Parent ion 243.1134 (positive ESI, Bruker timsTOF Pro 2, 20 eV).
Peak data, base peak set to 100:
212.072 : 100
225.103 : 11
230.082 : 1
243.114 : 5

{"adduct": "[M+H]+", "neutral_mass": "242.1055", "formula": "C14H14N2O2", "neutral_losses": "H2O (water) to 225.103; CH5N (methylamine) to 212.072", "groups": "amide; benzene ring; pyridine", "smiles": "CNC(=O)c1cc(-c2ccccc2)c(C)[nH]c1=O"}
